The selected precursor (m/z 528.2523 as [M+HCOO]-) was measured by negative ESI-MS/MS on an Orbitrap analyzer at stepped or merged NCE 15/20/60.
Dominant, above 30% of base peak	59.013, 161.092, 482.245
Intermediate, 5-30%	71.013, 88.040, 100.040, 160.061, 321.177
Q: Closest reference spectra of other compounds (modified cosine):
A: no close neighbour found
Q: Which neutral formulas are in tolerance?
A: C18H37N5O10 (+0.1 ppm), C29H38ClNO3 (+0.2 ppm), C30H33F4N (-1.7 ppm), C22H34F5N3O3 (+4.3 ppm), C19H39Cl2F4N5 (+4.6 ppm); 72 CHNOPSFCl formulas within 5 ppm
Q: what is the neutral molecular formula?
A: C18H37N5O10
Q: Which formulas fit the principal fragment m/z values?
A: 482.245 C18H36N5O10-; 100.040 C4H6NO2-; 59.013 C2H3O2-
Q: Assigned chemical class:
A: Carbohydrates and carbohydrate conjugates
Q: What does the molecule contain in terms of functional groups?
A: alcohol; primary amine; glycoside
Q: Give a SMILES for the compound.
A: NCC1OC(OC2C(N)CC(N)C(OC3OC(CO)C(O)C(N)C3O)C2O)C(N)C(O)C1O
Q: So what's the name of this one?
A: bekanamycin
Q: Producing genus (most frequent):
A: Streptomyces
